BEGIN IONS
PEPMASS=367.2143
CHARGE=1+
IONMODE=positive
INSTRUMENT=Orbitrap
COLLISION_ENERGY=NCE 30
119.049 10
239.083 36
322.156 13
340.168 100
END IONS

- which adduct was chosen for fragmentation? [M+H]+
- Mass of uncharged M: 366.2056
- Top-ranked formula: C21H26N4O2
- SMILES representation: CCNC(=O)c1ccc(NCc2cccc(C(=O)N3CCCCC3)c2)nc1
